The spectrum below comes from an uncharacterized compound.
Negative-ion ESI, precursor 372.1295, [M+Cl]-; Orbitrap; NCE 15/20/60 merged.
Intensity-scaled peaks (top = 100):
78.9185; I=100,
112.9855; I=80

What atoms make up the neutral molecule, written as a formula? C17H21F2N3O2. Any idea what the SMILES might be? CC(NC(=O)NCc1nc(C(C)(C)C)co1)c1cccc(F)c1F. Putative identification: 3-[(4-tert-butyl-1,3-oxazol-2-yl)methyl]-1-[1-(2,3-difluorophenyl)ethyl]urea.
